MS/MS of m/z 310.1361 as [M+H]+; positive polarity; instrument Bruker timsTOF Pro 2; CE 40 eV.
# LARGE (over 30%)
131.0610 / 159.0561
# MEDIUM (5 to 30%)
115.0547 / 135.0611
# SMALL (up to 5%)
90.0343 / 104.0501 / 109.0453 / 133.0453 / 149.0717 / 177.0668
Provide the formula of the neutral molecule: C18H16FN3O
Connectivity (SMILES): Cc1nc2c(C(=O)NC3CC3c3ccc(F)cc3)cccc2[nH]1
